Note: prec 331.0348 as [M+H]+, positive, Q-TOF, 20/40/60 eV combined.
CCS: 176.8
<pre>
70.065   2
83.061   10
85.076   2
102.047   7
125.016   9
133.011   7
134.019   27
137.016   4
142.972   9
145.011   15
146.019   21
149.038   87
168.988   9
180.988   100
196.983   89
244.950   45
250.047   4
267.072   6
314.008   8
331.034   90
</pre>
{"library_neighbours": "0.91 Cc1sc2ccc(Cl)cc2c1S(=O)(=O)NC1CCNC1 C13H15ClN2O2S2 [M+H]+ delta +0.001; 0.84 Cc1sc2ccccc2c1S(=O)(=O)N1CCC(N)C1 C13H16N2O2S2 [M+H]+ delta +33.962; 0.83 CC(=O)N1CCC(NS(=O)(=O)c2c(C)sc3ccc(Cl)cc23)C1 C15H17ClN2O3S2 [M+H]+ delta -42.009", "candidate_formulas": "C14H2F4N6 (-0.6 ppm), C10H16ClO8P (+1.2 ppm), C14H10F3O4P (+1.9 ppm), C9H12ClFN2O8 (+2.7 ppm), C13H15ClN2O2S2 (+3.6 ppm); 116 CHNOPSFCl formulas within 10 ppm", "formula": "C13H15ClN2O2S2", "neutral_losses": "H3N (ammonia) to 314.008", "name": "1-[(5-chloro-2-methyl-1-benzothiophen-3-yl)sulfonyl]pyrrolidin-3-amine", "smiles": "Cc1sc2ccc(Cl)cc2c1S(=O)(=O)N1CCC(N)C1"}
